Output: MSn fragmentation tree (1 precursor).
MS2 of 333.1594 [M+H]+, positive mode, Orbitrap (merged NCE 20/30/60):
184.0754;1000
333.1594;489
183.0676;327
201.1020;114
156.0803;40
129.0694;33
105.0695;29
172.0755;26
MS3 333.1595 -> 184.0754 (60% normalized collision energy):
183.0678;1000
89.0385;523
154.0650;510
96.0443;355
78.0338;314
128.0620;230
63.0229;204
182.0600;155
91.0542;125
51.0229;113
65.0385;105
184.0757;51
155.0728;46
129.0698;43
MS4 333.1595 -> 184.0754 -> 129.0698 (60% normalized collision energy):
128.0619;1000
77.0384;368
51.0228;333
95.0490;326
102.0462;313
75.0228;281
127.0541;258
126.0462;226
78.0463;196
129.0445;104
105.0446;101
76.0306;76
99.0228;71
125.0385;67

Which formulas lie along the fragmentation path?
C21H21N2O2+ -(C9H11NO)-> C12H10NO+ -(C2HNO)-> C10H9+
formula	C21H20N2O2
smiles	Cc1cccc(CC(=O)NCc2cccc(Oc3ccccn3)c2)c1
